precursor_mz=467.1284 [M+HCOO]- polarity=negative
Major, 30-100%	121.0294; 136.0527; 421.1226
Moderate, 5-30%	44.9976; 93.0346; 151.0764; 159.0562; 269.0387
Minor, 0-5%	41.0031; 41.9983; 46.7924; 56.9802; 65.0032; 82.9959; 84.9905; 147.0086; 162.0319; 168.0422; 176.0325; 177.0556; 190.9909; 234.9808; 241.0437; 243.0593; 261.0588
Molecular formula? C23H22N2O4S. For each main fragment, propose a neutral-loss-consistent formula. 421.1226 C23H21N2O4S-; 269.0387 C14H9N2O2S-; 159.0562 C9H7N2O-; 151.0764 C9H11O2-; 136.0527 C8H8O2-; 121.0294 C7H5O2-; 93.0346 C6H5O-. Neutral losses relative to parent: CH2O2 (formic acid from the adduct) to 421.1226. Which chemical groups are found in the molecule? amide; methoxy; benzene ring; thiophene. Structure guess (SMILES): COc1ccc(CC(=O)Nc2ccc3c(c2)N(C(=O)c2cccs2)CC3)cc1OC. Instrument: Orbitrap ID-X, MSn scans merged into one pseudo-MS2. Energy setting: NCE 15/20/40/60 merged.
